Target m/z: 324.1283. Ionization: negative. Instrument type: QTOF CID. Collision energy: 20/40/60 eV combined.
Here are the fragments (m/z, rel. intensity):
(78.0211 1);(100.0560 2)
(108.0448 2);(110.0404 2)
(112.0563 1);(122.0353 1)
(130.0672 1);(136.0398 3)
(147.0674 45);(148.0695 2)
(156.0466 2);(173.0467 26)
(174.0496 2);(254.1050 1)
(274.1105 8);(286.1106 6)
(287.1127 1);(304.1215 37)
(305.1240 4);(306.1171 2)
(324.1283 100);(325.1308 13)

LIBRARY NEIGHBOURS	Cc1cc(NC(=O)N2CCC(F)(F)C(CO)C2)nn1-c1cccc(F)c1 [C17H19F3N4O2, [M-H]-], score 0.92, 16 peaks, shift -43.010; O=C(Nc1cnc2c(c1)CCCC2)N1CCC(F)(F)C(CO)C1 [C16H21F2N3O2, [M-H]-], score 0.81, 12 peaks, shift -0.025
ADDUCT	[M-H]-
NEUTRAL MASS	325.1350
FORMULA	C14H17F2N5O2
PRECURSOR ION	C14H16F2N5O2-
RDBE	8
SMILES	Cc1nc2ccc(NC(=O)N3CCC(F)(F)C(CO)C3)cn2n1
